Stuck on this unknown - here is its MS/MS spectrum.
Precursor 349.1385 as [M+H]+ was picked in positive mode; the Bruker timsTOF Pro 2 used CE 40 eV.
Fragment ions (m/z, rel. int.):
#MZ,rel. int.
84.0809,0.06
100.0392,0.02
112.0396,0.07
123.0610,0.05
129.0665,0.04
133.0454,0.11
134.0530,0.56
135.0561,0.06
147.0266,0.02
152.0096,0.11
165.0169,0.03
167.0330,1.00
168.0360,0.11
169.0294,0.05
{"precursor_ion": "C18H22FN2O2S+", "formula": "C18H21FN2O2S", "smiles": "O=C(NC1CCSc2c(F)cccc21)C1CC(=O)N(CC2CC2)C1", "name": "1-(cyclopropylmethyl)-N-(8-fluoro-3,4-dihydro-2H-1-benzothiopyran-4-yl)-5-oxopyrrolidine-3-carboxamide"}
